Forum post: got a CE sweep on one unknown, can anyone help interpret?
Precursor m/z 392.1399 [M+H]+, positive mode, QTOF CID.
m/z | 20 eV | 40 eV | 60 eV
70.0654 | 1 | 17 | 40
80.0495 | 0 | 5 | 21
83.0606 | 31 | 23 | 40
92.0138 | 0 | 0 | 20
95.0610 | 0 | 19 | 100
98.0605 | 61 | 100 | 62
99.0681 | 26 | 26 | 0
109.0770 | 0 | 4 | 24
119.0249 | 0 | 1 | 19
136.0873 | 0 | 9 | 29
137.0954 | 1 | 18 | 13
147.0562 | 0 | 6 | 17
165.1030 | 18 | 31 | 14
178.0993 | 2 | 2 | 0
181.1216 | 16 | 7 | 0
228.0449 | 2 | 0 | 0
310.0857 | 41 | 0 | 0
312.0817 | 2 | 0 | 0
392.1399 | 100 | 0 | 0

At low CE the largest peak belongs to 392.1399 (C17H22N5O4S+); by high CE, 95.0610 (C5H7N2+) is largest.
FORMULA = C17H21N5O4S
SMILES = S(=O)(=O)(NC1CCCOC1c1cnn(C)c1)c1cnc2onc(CC)c2c1
NAME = 3-ethyl-N-[(2R,3S)-2-(1-methyl-1H-pyrazol-4-yl)oxan-3-yl]-[1,2]oxazolo[5,4-b]pyridine-5-sulfonamide
